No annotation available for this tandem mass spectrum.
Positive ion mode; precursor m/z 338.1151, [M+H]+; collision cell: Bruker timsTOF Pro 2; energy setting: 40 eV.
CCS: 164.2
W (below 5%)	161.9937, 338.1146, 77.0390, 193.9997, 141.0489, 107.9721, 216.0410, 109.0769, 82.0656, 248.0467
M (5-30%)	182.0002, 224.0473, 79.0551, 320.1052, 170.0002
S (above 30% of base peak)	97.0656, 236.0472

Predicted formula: C13H18F3N3O2S. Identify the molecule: 2,2-dimethyl-4-[3-(trifluoromethyl)-1,2,4-thiadiazol-5-yl]-1,8-dioxa-4-azaspiro[5.5]undecane. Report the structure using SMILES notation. CC1(C)CN(c2nc(C(F)(F)F)ns2)CC2(CCCOC2)O1.
